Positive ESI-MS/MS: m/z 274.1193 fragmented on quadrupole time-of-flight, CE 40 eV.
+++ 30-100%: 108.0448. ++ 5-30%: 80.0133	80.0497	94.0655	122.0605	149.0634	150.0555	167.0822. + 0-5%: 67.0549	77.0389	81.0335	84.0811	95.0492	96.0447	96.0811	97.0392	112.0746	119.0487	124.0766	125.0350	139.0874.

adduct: [M+H]+
formula: C14H15N3O3
smiles: O=C(NCc1ncccc1O)c1onc2c1CCCC2
name: N-[(3-hydroxypyridin-2-yl)methyl]-4,5,6,7-tetrahydro-2,1-benzoxazole-3-carboxamide
